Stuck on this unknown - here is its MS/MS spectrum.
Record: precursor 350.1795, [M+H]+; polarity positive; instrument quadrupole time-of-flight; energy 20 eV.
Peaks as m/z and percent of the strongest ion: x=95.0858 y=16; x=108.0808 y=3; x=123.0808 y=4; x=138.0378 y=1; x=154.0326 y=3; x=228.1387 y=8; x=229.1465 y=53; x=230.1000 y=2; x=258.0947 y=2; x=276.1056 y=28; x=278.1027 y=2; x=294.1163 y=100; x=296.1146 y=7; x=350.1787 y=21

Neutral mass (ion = [M+H]+): 350.1795 - 1.0073 = 349.1722 Da.
36 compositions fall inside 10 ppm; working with C19H27NO3S (+3.0 ppm; RDBE 7).
Main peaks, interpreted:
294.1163 C15H20NO3S+, loss of butene (C4H8)
276.1056 C15H18NO2S+, loss of C4H10O
229.1465 C15H19NO+, loss of C4H9O2S
228.1387 C15H18NO+, loss of C4H10O2S
123.0808 C8H11O+, loss of C11H17NO2S
95.0858 C7H11+, loss of C12H17NO3S
Q: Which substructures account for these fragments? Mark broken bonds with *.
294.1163 *S(=O)(=O)Cc1cccc(NC(=O)CC2=CCCCC2)c1
229.1465 *Cc1cccc(NC(=O)CC2=CCCCC2)c1
228.1387 *Cc1cccc(NC(=O)CC2=CCCCC2)c1
123.0808 *C(=O)CC1=CCCCC1
Answer: 2-(cyclohex-1-en-1-yl)-N-{3-[(2-methylpropane-2-sulfonyl)methyl]phenyl}acetamide; C19H27NO3S; CC(C)(C)S(=O)(=O)Cc1cccc(NC(=O)CC2=CCCCC2)c1
